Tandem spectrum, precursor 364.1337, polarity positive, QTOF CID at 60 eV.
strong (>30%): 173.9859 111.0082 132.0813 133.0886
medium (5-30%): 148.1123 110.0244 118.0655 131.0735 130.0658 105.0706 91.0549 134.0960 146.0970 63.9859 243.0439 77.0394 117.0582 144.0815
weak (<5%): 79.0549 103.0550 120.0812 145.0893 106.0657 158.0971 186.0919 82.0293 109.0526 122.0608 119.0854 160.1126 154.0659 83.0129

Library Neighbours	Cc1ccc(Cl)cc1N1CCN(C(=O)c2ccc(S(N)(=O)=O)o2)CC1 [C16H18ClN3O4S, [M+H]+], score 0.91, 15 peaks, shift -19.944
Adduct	[M+H]+
Formula	C17H21N3O4S
Rdbe	9
Smiles	Cc1cccc(N2CCN(C(=O)c3ccc(S(N)(=O)=O)o3)CC2)c1C
